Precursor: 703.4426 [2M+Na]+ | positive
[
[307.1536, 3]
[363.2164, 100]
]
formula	C20H28N4O
fragments	363.2164 C20H28N4NaO+
smiles	CC1(C)CCN(C(=O)c2ncn(C(C)(C)C)n2)CC1c1ccccc1
instrument	Bruker timsTOF Pro 2
collision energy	40 eV
ccs	285.9
